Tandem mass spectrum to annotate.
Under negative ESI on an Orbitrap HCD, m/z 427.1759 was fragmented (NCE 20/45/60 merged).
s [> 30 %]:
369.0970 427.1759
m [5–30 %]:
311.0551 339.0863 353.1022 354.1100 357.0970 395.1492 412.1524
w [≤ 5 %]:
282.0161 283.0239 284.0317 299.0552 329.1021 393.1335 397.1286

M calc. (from [M-H]-): 427.1759 + 1.0073 = 428.1832 Da
How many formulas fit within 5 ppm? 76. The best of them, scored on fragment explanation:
C12H29ClN10O3S -0.4 ppm, 96%
C16H29F5O7 -0.4 ppm, 94%
C24H28O7 -0.8 ppm, 99%
C20H24F4N4O2 -0.8 ppm, 95%
C19H25N8O2P -1.5 ppm, 94%
Coverage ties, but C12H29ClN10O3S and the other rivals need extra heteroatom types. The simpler C24H28O7 is right (-0.8 ppm; RDBE 11).
Fragment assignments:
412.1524 C23H24O7-, loss of a methyl radical (CH3)
395.1492 C23H23O6-, loss of methanol (CH4O)
357.0970 C19H17O7-, loss of C5H10
354.1100 C20H18O6-, loss of C4H9O
353.1022 C20H17O6-, loss of C4H10O
339.0863 C19H15O6-, loss of C5H12O
311.0551 C17H11O6-, loss of C7H16O
Interpreted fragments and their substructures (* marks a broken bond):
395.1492 *c1c(O)cc2oc3cc(O)c(CCC(C)(C)O)c(O)c3c(=O)c2c1CC=C(C)C
357.0970 *c1c(OC)c(O)cc2oc3cc(O)c(CCC(C)(C)O)c(O)c3c(=O)c12
354.1100 *Cc1c(O)cc2oc3cc(O)c(OC)c(CC=C(C)C)c3c(=O)c2c1O
353.1022 *Cc1c(O)cc2oc3cc(O)c(OC)c(CC=C(C)C)c3c(=O)c2c1O
Identified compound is Cratoxylone; C24H28O7; COc1c(O)cc2oc3cc(O)c(CCC(C)(C)O)c(O)c3c(=O)c2c1CC=C(C)C
Chemical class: Benzopyrans
Give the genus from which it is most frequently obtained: Garcinia
